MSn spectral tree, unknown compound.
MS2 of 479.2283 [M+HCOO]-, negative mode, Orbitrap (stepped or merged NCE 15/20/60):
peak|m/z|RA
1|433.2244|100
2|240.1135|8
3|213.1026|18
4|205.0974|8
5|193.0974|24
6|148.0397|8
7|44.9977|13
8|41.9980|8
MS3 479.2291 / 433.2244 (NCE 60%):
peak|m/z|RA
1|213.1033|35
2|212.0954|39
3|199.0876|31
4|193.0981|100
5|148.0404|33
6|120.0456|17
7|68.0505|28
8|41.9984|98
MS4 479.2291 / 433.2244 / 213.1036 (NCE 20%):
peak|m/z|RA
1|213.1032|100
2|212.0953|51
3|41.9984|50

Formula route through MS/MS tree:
C26H31N4O5-, minus CH2O2 gives C25H29N4O3-, minus C12H16N2O2 gives C13H13N2O-
Question: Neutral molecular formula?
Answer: C25H30N4O3
Question: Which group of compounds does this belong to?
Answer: Carboxylic acids and derivatives
Question: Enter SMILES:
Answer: COc1cccc(CNC(=O)CN2CCC3(CC2)N=C(c2ccc(C)c(C)c2)C(=O)N3)c1
